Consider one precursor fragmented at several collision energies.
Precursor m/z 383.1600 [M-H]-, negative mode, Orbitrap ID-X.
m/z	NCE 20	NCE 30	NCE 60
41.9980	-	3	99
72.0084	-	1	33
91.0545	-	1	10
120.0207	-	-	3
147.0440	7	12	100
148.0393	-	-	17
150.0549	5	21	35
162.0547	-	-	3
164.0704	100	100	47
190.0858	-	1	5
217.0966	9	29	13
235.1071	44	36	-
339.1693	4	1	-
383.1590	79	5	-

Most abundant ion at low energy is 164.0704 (C9H10NO2-); at high energy it is 147.0440 (C9H7O2-).
{"fragments": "235.1071 C12H15N2O3-, 217.0966 C12H13N2O2-, 164.0704 C9H10NO2-, 150.0549 C8H8NO2-, 148.0393 C8H6NO2-, 147.0440 C9H7O2-, 91.0545 C7H7-, 72.0084 C2H2NO2-", "formula": "C21H24N2O5", "smiles": "COc1ccc(C(=O)NCCCC(=O)NC(Cc2ccccc2)C(=O)O)cc1"}
